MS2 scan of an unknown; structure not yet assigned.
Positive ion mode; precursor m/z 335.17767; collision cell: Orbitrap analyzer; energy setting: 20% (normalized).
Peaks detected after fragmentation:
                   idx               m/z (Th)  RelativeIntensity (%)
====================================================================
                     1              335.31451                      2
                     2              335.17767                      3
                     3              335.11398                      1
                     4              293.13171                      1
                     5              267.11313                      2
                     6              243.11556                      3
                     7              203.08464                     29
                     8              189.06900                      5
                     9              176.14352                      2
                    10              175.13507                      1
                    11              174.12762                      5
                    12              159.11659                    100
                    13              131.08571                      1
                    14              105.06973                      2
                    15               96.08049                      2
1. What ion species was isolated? [M+H]+
2. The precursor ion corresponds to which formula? C18H27N2O2S+
3. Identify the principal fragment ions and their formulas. 203.08464 C8H15N2O2S+; 174.12762 C12H16N+; 159.11659 C12H15+
4. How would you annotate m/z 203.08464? C8H15N2O2S+
5. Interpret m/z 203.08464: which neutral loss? C10H12
6. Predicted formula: C18H26N2O2S
7. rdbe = 7
8. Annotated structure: Cc1ccccc1C1CC(C)N(S(=O)(=O)CC(C)(C)CC#N)C1
